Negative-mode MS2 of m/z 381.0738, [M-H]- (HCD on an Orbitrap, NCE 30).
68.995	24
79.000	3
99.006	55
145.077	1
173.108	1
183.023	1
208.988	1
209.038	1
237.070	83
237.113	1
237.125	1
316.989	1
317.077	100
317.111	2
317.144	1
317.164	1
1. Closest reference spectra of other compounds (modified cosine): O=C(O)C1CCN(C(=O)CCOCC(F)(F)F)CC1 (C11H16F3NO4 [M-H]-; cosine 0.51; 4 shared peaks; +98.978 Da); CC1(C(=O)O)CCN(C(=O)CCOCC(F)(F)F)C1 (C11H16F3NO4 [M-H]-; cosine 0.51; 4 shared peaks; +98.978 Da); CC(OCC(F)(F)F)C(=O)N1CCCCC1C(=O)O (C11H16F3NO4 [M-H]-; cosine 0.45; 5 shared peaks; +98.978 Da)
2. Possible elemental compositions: C14H17F3N2O5S (+0.1 ppm), C12H19F5N2O2S2 (+0.7 ppm), C15H11ClN10O (+1.3 ppm), C22H19ClO2S (+4.3 ppm); 97 CHNOPSFCl formulas within 5 ppm
3. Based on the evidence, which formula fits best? C14H17F3N2O5S
4. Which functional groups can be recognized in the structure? carboxylic acid; aniline nitrogen; sulfonamide; benzene ring; piperidine; trifluoromethyl
5. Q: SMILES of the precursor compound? NS(=O)(=O)c1ccc(N2CCCC(OCC(F)(F)F)C2)c(C(=O)O)c1
